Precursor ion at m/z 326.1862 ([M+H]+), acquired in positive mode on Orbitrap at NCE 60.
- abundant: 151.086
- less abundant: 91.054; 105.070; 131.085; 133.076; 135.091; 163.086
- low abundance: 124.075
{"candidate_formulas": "C19H23N3O2 (-0.3 ppm), C14H24ClN7 (+2.3 ppm), C14H23F4N3O (+3.7 ppm), C12H20FN9O (+4.4 ppm); 13 CHNOPSFCl formulas within 5 ppm", "formula": "C19H23N3O2", "precursor_ion": "C19H24N3O2+", "fragments": "163.086 C9H11N2O+, 151.086 C8H11N2O+, 135.091 C8H11N2+, 133.076 C8H9N2+, 105.070 C8H9+, 91.054 C7H7+", "smiles": "O=C(Cn1cnc2c(c1=O)CCCC2)NCCCc1ccccc1"}
